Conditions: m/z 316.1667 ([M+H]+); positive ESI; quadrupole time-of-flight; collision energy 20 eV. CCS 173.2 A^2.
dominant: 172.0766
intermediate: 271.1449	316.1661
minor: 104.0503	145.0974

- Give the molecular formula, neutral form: C17H21N3O3
- Any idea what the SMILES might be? Cc1oc(-c2ccccc2)nc1CN1CCOC(C)C1C(N)=O
